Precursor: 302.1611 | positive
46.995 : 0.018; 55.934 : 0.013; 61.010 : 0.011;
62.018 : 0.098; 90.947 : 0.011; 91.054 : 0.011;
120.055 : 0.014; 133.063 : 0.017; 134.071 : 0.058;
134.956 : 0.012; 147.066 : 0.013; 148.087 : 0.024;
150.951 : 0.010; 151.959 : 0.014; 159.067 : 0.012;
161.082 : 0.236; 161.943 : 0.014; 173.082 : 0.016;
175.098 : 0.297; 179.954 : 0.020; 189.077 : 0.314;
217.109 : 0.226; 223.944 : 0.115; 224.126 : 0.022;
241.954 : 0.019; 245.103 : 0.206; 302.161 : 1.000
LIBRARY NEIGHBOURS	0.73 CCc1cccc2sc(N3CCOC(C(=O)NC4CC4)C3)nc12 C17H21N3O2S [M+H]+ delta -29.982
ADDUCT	[M+H]+
CANDIDATE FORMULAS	C15H19N5O2 (-0.2 ppm), C7H21ClFN9O (-1.1 ppm), C12H20FN5O3 (-4.0 ppm), C10H19F4N5O (+4.2 ppm), C12H25F2NO3S (+5.0 ppm); 12 CHNOPSFCl formulas within 5 ppm
FORMULA	C15H19N5O2
SMILES	Cn1c(N2CCOC(C(=O)NC3CC3)C2)nc2cccnc21
INSTRUMENT	Orbitrap ID-X
COLLISION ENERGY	stepped or merged NCE 15/20/30/60
